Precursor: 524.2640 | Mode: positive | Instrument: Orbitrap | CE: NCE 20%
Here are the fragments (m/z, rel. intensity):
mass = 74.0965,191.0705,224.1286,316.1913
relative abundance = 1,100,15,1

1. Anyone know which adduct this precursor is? [M+H]+
2. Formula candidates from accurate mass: C30H37NO7 (-0.5 ppm), C21H34ClF4N9 (+1.0 ppm), C31H41NO2S2 (-2.2 ppm), C16H43ClN9O4PS (-3.4 ppm); 119 CHNOPSFCl formulas within 5 ppm
3. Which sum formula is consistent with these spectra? C30H37NO7
4. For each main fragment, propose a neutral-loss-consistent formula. 224.1286 C12H18NO3+; 191.0705 C11H11O3+
5. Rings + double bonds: 13
6. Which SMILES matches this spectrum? CCN(CC)C(=O)CC(C)(C(=O)C=Cc1ccc(OC)c(OC)c1)C(=O)C=Cc1ccc(OC)c(OC)c1
7. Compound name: TML-6
